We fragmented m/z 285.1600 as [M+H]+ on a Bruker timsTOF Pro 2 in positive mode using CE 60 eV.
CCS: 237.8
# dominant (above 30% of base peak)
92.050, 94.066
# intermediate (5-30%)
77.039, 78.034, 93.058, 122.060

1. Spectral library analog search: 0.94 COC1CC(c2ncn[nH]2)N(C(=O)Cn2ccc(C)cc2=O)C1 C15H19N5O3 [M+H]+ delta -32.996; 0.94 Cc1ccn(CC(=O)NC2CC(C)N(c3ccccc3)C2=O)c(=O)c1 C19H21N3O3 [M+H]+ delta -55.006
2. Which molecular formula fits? C17H20N2O2
3. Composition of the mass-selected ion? C17H21N2O2+
4. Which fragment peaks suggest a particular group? 77.039 = phenyl
5. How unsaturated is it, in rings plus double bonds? 9
6. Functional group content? amide, benzene ring, pyridine
7. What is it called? 2-[(5-methylpyridin-2-yl)oxy]-N-(2,4,6-trimethylphenyl)acetamide
8. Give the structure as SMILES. Cc1ccc(OCC(=O)Nc2c(C)cc(C)cc2C)nc1
